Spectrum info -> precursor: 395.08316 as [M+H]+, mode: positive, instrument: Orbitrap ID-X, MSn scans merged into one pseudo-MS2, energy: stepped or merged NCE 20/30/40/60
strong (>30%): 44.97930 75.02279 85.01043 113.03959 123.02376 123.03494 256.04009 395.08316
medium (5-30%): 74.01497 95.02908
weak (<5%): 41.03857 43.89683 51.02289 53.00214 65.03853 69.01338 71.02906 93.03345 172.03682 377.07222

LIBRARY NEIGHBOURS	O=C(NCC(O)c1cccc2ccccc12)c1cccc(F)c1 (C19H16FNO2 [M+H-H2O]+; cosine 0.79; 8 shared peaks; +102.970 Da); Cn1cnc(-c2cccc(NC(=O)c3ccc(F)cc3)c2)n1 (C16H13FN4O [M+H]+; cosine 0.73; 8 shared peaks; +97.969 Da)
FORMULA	C19H14F4N2OS
PRECURSOR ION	C19H15F4N2OS+
SMILES	O=C(NCCc1csc(-c2ccc(C(F)(F)F)cc2)n1)c1ccc(F)cc1
